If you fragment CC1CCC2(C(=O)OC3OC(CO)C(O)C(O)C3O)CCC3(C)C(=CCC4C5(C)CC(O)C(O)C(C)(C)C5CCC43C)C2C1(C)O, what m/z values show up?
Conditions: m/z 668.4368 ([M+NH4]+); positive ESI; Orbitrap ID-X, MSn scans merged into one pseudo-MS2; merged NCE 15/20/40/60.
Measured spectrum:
107.085; 43 C8H11+ | 119.085; 66 C9H11+ | 133.101; 46 C10H13+ | 147.117; 75 C11H15+ | 201.164; 79 C15H21+ | 205.159; 85 C14H21O+ | 407.331; 92 C29H43O+ | 425.342; 83 C29H45O2+ | 443.352; 43 C29H47O3+ | 453.336; 100 C30H45O3+ | 471.347; 75 C30H47O4+ | 489.357; 66 C30H49O5+
